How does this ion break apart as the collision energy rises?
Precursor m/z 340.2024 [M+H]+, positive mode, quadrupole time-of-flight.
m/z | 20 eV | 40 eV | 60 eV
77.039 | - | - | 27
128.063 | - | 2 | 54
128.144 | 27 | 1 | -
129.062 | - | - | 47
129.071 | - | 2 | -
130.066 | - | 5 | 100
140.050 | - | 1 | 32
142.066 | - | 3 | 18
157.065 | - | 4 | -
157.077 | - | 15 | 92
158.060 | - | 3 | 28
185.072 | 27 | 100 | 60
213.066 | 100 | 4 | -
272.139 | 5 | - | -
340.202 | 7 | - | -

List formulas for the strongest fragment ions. 213.066 C12H9N2O2+, 185.072 C11H9N2O+, 157.077 C10H9N2+, 128.144 C8H18N+, 77.039 C6H5+
Neutral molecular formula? C20H25N3O2
SMILES: CC1CC1CN(C(=O)Cn1nc(-c2ccccc2)ccc1=O)C(C)C
